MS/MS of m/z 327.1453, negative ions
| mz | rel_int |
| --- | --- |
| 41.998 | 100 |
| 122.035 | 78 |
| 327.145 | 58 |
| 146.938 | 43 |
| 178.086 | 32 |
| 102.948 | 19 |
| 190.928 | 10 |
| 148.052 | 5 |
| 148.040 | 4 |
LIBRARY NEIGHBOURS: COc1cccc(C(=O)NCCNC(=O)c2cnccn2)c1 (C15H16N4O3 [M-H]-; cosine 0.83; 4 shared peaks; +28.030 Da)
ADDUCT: [M-H]-
FORMULA: C17H20N4O3
FRAGMENTS: 148.052 C7H6N3O-; 148.040 C8H6NO2-; 41.998 CNO-
SMILES: CC(C)Oc1ccc(C(=O)NCCNC(=O)c2cnccn2)cc1
NAME: N-{2-[(4-isopropoxybenzoyl)amino]ethyl}-2-pyrazinecarboxamide
INSTRUMENT: Orbitrap ID-X
COLLISION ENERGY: NCE 30%
